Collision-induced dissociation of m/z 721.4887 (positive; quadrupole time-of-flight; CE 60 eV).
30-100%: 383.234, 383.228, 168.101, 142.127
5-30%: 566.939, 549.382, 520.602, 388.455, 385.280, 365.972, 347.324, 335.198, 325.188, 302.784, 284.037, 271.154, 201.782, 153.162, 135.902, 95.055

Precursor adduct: [2M+H]+
State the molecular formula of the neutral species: C21H32N2O3
What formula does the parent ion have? C42H65N4O6+
Can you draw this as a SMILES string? COc1ccccc1CC(NC(=O)N1CCC(C2CCOC2)C1)C(C)C
